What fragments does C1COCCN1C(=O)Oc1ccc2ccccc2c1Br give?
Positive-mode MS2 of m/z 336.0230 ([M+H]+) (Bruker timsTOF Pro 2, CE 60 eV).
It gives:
peak_mz	Height	Ion
70.0289	100	C3H4NO+
114.0554	19	C5H8NO2+
126.0467	12	C10H6+
